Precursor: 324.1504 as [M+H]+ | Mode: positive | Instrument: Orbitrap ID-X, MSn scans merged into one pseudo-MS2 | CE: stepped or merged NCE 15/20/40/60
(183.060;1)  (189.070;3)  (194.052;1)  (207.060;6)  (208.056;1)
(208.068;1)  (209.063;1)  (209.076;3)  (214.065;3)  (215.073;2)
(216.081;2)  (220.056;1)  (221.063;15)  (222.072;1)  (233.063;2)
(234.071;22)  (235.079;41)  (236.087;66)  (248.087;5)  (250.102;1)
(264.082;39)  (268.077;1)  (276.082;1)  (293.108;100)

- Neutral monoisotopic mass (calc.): 323.1434
- Formulas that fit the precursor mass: C9H16F3N9O (+0.4 ppm), C19H18FN3O (-0.8 ppm), C13H23ClF5N (-2.5 ppm), C21H22ClN (-3.0 ppm); 19 CHNOPSFCl formulas within 5 ppm
- Write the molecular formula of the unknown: C19H18FN3O
- Ring/double-bond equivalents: 12
- Which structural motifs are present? lactam; secondary amine; benzene ring; indole; aryl fluoride
- Please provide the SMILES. CNCc1ccc(-c2[nH]c3cc(F)cc4c3c2CCNC4=O)cc1
- What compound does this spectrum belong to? Rucaparib
